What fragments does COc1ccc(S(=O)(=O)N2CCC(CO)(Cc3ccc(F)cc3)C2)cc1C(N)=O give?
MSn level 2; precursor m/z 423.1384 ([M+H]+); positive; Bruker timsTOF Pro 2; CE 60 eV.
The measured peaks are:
- Abundant: 95.049 [C6H7O+] 109.045 [C7H6F+] 150.055 [C8H8NO2+]
- Less abundant: 77.039 83.030 107.037 122.061 123.045 133.029 [C8H5O2+] 134.030 135.035 151.040 176.088 [C11H11FN+]
- Low abundance: 79.042 106.029 [C6H4NO+] 147.060 [C10H8F+]
CCS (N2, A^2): 193.4
